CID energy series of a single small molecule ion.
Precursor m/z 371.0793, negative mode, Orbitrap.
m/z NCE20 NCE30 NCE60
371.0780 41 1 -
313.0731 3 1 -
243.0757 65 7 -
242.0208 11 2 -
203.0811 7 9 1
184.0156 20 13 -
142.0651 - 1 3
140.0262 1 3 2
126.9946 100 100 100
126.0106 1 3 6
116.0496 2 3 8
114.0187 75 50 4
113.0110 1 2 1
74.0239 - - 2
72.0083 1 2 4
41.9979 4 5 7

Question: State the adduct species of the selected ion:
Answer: [M-H]-
Question: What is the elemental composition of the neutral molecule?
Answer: C19H17ClN2O4
Question: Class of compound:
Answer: Amino acids, peptides, and analogues
Question: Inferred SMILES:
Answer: O=C(COc1ccc(Cl)cc1)NC(Cc1c[nH]c2ccccc12)C(=O)O
